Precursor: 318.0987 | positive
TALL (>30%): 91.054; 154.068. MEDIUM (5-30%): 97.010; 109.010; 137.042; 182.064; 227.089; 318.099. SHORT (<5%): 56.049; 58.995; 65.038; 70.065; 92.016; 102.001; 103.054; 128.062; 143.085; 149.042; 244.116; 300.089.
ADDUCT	[M+H]+
FORMULA	C17H19NOS2
RDBE	9
GROUPS	amide, thioether, benzene ring, thiophene
SMILES	c1cc(C2(CNC(=O)CSCc3ccccc3)CC2)cs1
INSTRUMENT	Orbitrap ID-X
COLLISION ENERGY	stepped or merged NCE 15/20/60
